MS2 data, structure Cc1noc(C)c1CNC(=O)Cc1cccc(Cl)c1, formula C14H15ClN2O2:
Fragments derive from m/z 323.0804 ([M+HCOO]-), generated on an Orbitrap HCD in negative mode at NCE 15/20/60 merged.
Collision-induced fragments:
44.998   999, 277.075   562 = C14H14ClN2O2-, 125.016   350 = C7H6Cl-, 41.998   33 = CNO-
